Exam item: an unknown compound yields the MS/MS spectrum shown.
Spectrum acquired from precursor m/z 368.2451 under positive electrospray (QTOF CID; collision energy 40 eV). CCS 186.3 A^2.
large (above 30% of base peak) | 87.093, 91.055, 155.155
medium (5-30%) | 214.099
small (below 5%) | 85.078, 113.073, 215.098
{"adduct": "[M+H]+", "formula": "C21H29N5O", "smiles": "Cc1cc(NC(=O)N2CCN(C3CCCC3)CC2)n(Cc2ccccc2)n1"}
